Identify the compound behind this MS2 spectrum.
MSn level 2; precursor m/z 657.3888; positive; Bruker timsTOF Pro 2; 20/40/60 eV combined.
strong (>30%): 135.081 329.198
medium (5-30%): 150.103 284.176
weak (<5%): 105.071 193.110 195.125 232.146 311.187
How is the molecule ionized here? [2M+H]+
Propose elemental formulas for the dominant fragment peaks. 329.198 C18H25N4O2+, 311.187 C18H23N4O+, 284.176 C17H22N3O+, 150.103 C8H12N3+, 135.081 C9H11O+
Interpret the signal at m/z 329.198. C18H25N4O2+
Provide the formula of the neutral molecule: C18H24N4O2
Output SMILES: COc1cc(CNC2CCCN(c3ccn(C)n3)C2=O)ccc1C
